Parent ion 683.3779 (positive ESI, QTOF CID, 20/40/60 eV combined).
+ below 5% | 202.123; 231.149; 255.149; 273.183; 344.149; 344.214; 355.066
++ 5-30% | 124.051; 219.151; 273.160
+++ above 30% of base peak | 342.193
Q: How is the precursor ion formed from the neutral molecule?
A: [2M+H]+
Q: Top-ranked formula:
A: C18H23N5O2
Q: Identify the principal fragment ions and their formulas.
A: 342.193 C18H24N5O2+; 273.160 C16H21N2O2+; 124.051 C5H6N3O+
Q: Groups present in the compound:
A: amide, lactam, benzene ring
Q: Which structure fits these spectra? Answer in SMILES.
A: Cc1cc(C)c(N2CCC(NC(=O)CCn3cncn3)C2=O)c(C)c1
